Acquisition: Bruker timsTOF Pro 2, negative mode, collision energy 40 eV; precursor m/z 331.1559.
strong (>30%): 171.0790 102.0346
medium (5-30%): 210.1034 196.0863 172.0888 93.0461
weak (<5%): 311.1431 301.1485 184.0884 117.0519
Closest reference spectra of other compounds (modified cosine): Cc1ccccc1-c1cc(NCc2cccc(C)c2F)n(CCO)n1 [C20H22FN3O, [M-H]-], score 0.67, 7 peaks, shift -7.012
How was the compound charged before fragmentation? [M-H]-
Formula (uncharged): C20H20N4O
Elemental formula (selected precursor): C20H19N4O-
Write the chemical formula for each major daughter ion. 210.1034 C13H12N3-, 102.0346 C7H4N-, 93.0461 C5H5N2-
Top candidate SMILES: Cc1ccccc1-c1cc(NCc2cccc(C#N)c2)n(CCO)n1
